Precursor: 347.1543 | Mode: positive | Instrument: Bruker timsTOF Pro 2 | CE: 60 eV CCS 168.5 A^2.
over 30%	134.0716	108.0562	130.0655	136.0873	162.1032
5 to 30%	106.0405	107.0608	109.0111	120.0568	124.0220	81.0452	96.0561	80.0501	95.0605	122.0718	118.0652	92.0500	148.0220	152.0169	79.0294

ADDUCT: [M+H]+
NEUTRAL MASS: 346.1463
FRAGMENTS: 162.1032 C9H12N3+, 136.0873 C7H10N3+, 134.0716 C7H8N3+, 130.0655 C9H8N+, 108.0562 C5H6N3+
FORMULA: C17H22N4O2S
SMILES: CCS(=O)(=O)c1ccccc1N1CCCN(c2cccnn2)CC1
